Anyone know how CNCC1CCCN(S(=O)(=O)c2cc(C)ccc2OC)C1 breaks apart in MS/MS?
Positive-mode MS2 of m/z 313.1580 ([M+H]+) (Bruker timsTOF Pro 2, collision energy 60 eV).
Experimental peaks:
strong (>30%): 91.055 82.066
medium (5-30%): 77.039 96.081 93.070
weak (<5%): 84.081 105.034 106.041 109.065 103.055
